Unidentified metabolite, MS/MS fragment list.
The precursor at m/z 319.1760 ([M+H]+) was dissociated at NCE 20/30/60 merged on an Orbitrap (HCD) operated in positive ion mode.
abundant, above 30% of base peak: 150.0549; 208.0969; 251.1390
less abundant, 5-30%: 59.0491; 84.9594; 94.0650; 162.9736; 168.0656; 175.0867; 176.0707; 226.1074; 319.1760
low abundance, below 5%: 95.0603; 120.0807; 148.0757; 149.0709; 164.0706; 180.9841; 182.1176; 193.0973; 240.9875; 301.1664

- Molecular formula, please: C16H22N4O3
- Assigned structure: COCCn1c(C)cc(C)c(C(=O)NCCn2cccn2)c1=O
